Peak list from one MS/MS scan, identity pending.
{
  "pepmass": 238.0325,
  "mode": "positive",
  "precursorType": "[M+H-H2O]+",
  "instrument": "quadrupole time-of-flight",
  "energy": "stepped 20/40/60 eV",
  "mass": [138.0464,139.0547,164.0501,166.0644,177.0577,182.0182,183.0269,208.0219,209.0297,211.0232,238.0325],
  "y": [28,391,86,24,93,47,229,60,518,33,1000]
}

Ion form [M+H-H2O]+; neutral M computed as 238.0325 + 17.0033 = 255.0358.
Mass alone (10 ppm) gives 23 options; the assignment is C14H9NO2S, error +1.5 ppm, RDBE 11.
The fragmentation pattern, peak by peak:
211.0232 C13H7OS+, loss of hydrogen cyanide (CHN)
209.0297 C13H7NS+, loss of CHO
208.0219 C13H6NS+, loss of formaldehyde (CH2O)
183.0269 C12H7S+, loss of C2HNO
182.0182 C12H6S+, loss of C2H2NO
Structural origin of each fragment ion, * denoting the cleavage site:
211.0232 *C(=O)c1ccccc1Sc1ccc(*)cc1
209.0297 *c1ccccc1Sc1ccc(C#N)cc1
208.0219 *c1ccccc1Sc1ccc(C#N)cc1
183.0269 *c1ccc(Sc2ccccc2*)cc1
Record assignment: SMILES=N#Cc1ccc(Sc2ccccc2C(=O)O)cc1; formula=C14H9NO2S
